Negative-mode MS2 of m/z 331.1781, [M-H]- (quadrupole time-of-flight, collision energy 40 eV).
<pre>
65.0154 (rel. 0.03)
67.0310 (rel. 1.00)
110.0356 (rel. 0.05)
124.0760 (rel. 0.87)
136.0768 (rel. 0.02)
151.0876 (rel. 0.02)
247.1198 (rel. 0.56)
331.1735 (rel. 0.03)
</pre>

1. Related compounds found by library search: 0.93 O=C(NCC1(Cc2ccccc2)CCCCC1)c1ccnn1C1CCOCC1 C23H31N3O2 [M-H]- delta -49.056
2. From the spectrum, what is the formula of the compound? C17H24N4O3
3. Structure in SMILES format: O=C1CCC(NC(=O)c2ccnn2C2CCOCC2)C(C2CC2)N1
